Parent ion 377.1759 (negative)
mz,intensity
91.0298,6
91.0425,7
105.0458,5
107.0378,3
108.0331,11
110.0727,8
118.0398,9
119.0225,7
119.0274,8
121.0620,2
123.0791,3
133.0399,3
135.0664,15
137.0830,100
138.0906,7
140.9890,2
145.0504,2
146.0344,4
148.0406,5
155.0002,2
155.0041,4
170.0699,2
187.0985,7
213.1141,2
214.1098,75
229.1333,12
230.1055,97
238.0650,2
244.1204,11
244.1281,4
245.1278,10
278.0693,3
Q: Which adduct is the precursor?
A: [M-H]-
Q: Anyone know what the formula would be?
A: C17H26N6O2S
Q: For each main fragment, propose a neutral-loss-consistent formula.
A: 214.1098 C11H12N5-; 137.0830 C6H9N4-; 135.0664 C6H7N4-
Q: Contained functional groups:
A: sulfonamide; pyridine; piperidine
Q: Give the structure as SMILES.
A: CC(C)c1nnc(CNc2ccc(S(=O)(=O)N3CCCCC3)cn2)n1C
Q: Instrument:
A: Bruker timsTOF Pro 2
Q: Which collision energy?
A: 60 eV
Q: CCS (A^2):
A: 200.5
